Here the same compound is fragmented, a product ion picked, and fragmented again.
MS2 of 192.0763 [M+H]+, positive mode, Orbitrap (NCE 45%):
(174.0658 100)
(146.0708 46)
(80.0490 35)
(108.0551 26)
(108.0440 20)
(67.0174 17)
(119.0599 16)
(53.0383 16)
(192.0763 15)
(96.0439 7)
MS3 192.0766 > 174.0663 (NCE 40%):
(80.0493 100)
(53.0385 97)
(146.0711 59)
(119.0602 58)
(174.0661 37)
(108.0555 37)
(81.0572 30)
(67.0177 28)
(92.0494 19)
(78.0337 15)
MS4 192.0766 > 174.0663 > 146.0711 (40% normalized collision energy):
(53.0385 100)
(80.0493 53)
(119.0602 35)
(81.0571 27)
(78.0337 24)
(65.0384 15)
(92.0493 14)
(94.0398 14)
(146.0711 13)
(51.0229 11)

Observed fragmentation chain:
C9H10N3O2+ -(H2O)-> C9H8N3O+ -(CO)-> C8H8N3+
{"formula": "C9H9N3O2", "smiles": "Cc1nc2ccnn2c(C)c1C(=O)O"}
